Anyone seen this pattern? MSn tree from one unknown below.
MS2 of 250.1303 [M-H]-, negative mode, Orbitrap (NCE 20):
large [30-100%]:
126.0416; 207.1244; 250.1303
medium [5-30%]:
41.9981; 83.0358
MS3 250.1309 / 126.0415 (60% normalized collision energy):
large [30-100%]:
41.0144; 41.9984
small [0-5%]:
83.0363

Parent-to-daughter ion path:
C11H16N5O2-, minus C8H12O gives C3H4N5O-
Q: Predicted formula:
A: C11H17N5O2
Q: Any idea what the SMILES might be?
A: O=C(CCC1CCCC1)Nc1n[nH]nc1C(N)=O
Q: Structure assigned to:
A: 4-(3-cyclopentylpropanamido)-1H-1,2,3-triazole-5-carboxamide
